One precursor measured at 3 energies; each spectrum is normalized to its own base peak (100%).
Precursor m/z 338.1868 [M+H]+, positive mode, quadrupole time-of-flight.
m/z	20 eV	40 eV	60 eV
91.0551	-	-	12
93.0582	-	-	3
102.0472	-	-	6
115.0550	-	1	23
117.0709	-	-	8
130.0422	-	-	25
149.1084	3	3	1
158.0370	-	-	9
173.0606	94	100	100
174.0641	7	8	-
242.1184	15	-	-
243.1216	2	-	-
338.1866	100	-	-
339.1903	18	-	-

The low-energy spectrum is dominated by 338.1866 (C20H24N3O2+), the high-energy spectrum by 173.0606 (C11H9O2+).
1. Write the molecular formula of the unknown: C20H23N3O2
2. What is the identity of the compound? 4-[1-(5-ethyl-1-benzofuran-3-carbonyl)pyrrolidin-2-yl]-1,3-dimethyl-1H-pyrazole
3. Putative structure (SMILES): CCc1ccc2occ(C(=O)N3CCCC3c3cn(C)nc3C)c2c1
